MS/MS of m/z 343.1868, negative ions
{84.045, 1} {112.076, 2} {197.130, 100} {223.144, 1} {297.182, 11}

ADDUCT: [M+HCOO]-
CANDIDATE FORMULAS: C10H27ClN6O2 (+0.7 ppm), C15H26N2O4 (-2.2 ppm), C15H29ClF2O (+3.7 ppm), C12H27FN2O5 (-6.0 ppm), C18H28ClF (+7.5 ppm); 16 CHNOPSFCl formulas within 10 ppm
FORMULA: C15H26N2O4
GROUPS: ester, amide, methoxy
SMILES: COC(=O)CC(C)NC(=O)CC(C)NC(=O)C1CCCC1
NAME: methyl 3-[3-(cyclopentylformamido)butanamido]butanoate
INSTRUMENT: Bruker timsTOF Pro 2
COLLISION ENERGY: 20 eV
CCS: 182.3
